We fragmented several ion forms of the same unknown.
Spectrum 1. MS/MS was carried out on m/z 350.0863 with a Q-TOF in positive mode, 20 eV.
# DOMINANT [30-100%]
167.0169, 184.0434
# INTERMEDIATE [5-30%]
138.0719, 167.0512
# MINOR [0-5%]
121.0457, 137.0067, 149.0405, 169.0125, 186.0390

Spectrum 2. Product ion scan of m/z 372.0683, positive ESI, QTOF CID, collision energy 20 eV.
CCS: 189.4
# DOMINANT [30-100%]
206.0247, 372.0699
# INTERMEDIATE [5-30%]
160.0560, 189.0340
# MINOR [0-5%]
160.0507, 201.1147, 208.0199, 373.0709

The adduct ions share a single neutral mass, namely 349.0790 from 350.0863 as [M+H]+, 349.0791 from 372.0683 as [M+Na]+.
1. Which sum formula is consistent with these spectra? C17H16FNO4S
2. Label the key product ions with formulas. from the [M+Na]+ precursor, 206.0247 C8H9NNaO2S+
3. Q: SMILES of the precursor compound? CC(NC(=O)c1cc2c(s1)CCOC2)(C(=O)O)c1ccc(F)cc1
